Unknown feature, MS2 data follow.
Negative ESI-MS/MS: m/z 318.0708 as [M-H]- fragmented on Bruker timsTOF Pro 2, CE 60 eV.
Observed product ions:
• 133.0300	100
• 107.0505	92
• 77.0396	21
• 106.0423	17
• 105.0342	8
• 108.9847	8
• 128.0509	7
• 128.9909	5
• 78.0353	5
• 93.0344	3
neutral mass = 319.0775
precursor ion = C17H14ClFNO2-
fragments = 133.0300 C8H5O2-; 107.0505 C7H7O-; 77.0396 C6H5-
formula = C17H15ClFNO2
rdbe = 10
groups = amide, phenol, benzene ring, aryl fluoride, aryl chloride
name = N-[(1R,2S)-2-(4-chloro-3-fluorophenyl)cyclopropyl]-2-(2-hydroxyphenyl)acetamide
smiles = O=C(Cc1ccccc1O)NC1CC1c1ccc(Cl)c(F)c1
